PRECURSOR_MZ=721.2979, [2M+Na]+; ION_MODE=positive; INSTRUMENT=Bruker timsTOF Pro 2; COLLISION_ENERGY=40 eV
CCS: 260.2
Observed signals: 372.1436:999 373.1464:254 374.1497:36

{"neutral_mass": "349.1539", "formula": "C19H19N5O2", "fragments": "372.1436 C19H19N5NaO2+"}
